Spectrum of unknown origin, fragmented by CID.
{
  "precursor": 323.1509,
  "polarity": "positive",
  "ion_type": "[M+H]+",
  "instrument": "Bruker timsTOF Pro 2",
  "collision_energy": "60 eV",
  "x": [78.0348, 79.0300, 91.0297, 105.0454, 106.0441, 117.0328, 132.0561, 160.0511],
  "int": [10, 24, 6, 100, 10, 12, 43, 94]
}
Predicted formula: C18H18N4O2. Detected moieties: amide; benzene ring; morpholine; pyrazole; pyrimidine. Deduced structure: Cc1nn2cccnc2c1C(=O)N1CCOC(c2ccccc2)C1.
